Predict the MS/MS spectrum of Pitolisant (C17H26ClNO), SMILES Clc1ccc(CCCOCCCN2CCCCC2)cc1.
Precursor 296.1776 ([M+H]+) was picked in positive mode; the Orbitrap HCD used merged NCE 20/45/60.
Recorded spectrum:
296.177: 100 (C17H27ClNO+)
98.096: 91 (C6H12N+)
126.127: 33 (C8H16N+)
125.015: 15 (C7H6Cl+)
70.065: 8 (C4H8N+)
55.054: 5 (C4H7+)
84.080: 2 (C5H10N+)
